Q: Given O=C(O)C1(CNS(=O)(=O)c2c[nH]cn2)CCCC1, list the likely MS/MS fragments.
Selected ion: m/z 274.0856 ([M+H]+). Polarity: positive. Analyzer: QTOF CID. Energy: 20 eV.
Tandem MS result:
**BIG PEAKS [over 30%]** 148.018 [C3H6N3O2S+] 256.076 [C10H14N3O3S+]
**MID-SIZE PEAKS [5 to 30%]** 81.070 [C6H9+] 160.018 [C4H6N3O2S+] 228.081 [C9H14N3O2S+]
**SMALL PEAKS [up to 5%]** 150.016 160.009
CCS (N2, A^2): 159.8
